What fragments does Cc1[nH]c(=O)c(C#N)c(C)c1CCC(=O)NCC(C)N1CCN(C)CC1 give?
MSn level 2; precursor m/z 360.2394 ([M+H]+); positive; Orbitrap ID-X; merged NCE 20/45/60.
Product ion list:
**high (above 30% of base peak)** 58.0651 [C3H8N+]	100.0756 [C5H10NO+]	101.1072 [C5H13N2+]	161.0710 [C9H9N2O+]	360.2396 [C19H30N5O2+]
**mid (5-30%)** 203.0817 [C11H11N2O2+]	260.1396 [C14H18N3O2+]
**low (below 5%)** 112.0757 [C6H10NO+]	133.0760 [C8H9N2+]
